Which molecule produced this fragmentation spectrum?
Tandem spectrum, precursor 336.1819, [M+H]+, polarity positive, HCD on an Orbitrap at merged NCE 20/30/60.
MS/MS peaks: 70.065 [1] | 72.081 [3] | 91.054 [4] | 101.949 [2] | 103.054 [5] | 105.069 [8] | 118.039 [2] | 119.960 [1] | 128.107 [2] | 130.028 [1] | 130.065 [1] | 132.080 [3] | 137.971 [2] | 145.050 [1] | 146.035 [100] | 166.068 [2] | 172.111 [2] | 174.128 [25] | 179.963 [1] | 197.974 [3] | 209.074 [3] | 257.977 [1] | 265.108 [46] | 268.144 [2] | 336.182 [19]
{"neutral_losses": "C4H9N (pyrrolidine) to 265.108", "formula": "C19H21N5O", "smiles": "O=C(NC(CN1CCCC1)c1ccccc1)c1cnn2ccncc12"}
